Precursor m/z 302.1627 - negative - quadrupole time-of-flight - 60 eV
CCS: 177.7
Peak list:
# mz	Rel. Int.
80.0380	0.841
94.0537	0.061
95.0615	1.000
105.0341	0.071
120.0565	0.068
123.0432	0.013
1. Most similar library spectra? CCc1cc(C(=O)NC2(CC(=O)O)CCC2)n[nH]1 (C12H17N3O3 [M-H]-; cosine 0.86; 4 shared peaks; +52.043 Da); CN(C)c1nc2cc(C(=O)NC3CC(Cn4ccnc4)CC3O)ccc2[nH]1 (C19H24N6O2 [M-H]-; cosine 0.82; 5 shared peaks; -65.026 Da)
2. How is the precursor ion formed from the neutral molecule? [M-H]-
3. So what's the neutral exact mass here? 303.1695
4. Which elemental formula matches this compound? C15H21N5O2
5. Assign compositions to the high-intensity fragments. 120.0565 C6H6N3-; 95.0615 C5H7N2-; 94.0537 C5H6N2-; 80.0380 C4H4N2-
6. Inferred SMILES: CCc1nc(C(=O)NC2CCOC2c2cnn(C)c2C)c[nH]1
